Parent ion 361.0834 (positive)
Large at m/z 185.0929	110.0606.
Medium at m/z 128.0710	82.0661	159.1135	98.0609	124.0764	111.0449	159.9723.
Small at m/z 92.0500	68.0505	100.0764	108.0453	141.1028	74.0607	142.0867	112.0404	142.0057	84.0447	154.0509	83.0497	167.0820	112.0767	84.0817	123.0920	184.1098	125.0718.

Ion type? [M+H]+
State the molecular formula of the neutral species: C14H18Cl2N4O3
Peak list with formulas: 185.0929 C8H13N2O3+, 159.1135 C7H15N2O2+, 128.0710 C6H10NO2+, 110.0606 C6H8NO+, 82.0661 C5H8N+
Annotation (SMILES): CNC(=O)CC1CN(C(=O)NCc2c(Cl)cncc2Cl)CC1O
Instrument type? Bruker timsTOF Pro 2
Collision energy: 40 eV
CCS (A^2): 178.2
